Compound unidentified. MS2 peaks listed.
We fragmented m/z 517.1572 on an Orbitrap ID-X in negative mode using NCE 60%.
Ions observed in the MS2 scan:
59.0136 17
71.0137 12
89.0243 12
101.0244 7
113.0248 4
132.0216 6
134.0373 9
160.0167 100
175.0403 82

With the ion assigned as [M-H]-, the free molecule has mass 517.1572 + 1.0073 = 518.1645.
251 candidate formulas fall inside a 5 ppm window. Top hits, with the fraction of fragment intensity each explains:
C23H34O9S2 +0.1 ppm, 100%
C33H27O4P -0.4 ppm, 100%
C34H27ClO3 -0.8 ppm, 100%
C22H30O14 +1.8 ppm, 100%
Rather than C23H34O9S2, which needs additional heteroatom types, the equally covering C22H30O14 is selected (+1.8 ppm, RDBE 8).
Formulas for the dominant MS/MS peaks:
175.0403 C10H7O3-, loss of C12H22O11
160.0167 C9H4O3-, loss of C13H25O11
134.0373 C8H6O2-, loss of C14H23O12
101.0244 C4H5O3-, loss of C18H24O11
89.0243 C3H5O3-, loss of C19H24O11
71.0137 C3H3O2-, loss of C19H26O12
59.0136 C2H3O2-, loss of C20H26O12; acetate or sugar cross-ring ion
Fragment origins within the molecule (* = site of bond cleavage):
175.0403 *C(=O)C=Cc1ccc(O)c(OC)c1
134.0373 *C=Cc1ccc(O)c(O*)c1
101.0244 *C(O)C(O)C(*)CO
71.0137 *C=CC(=O)O*
Top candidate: Sibiricose A5, C22H30O14, SMILES c1c(C=CC(=O)OC2C(O)C(CO)OC2(CO)OC2OC(CO)C(O)C(O)C2O)ccc(O)c1OC
Ontology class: Phenylpropanoids and polyketides > Cinnamic acids and derivatives > Hydroxycinnamic acids and derivatives
Which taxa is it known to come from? Polygala tenuifolia, Polygala sibirica, Polygala arillata
